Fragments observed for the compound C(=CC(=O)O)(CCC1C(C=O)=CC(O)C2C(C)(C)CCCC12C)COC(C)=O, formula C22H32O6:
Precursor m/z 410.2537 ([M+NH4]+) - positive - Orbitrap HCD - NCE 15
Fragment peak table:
* 333.2060,100
* 315.1956,98
* 375.2167,38
* 297.1853,37
* 285.1852,37
* 357.2057,22
* 215.1066,11
* 187.1484,7
* 393.2276,7
* 267.1740,6
* 287.1996,5
